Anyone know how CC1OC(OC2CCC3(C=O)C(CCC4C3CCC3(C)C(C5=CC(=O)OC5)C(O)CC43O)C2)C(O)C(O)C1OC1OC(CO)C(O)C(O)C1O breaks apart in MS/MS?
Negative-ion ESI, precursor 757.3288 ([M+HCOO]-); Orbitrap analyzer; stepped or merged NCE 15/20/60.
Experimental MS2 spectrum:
strong (>30%): 59.013 71.013 73.029 85.029 101.024
medium (5-30%): 83.013 89.024 95.013 113.024 263.164 693.311 711.322
